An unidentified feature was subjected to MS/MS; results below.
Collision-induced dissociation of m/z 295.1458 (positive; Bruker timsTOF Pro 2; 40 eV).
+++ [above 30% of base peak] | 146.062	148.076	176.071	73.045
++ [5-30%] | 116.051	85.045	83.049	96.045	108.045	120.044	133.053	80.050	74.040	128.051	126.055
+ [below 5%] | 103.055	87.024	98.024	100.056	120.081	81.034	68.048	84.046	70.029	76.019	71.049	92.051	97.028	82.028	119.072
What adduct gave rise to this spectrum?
[M+H]+
Write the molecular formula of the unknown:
C15H19FN2O3
What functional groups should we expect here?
amide; alcohol; aniline nitrogen; benzene ring; pyrrolidine
Top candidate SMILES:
CN1CCOc2ccc(C(=O)N3CCC(F)(CO)C3)cc21
Name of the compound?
[3-fluoro-1-(4-methyl-3,4-dihydro-2H-1,4-benzoxazine-6-carbonyl)pyrrolidin-3-yl]methanol
